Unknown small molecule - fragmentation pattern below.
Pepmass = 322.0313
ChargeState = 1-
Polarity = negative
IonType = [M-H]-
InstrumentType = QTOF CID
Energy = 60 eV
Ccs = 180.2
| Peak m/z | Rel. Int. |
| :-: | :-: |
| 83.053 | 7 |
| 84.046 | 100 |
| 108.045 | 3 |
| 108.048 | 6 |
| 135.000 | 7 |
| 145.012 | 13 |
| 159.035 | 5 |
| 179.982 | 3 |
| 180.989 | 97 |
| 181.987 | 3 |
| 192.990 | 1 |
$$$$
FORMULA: C15H14ClNO3S
SMILES: Cc1c(CNC(=O)C2(C(=O)O)CC2)sc2ccc(Cl)cc12
NAME: 1-{[(5-chloro-3-methyl-1-benzothiophen-2-yl)methyl]carbamoyl}cyclopropane-1-carboxylic acid
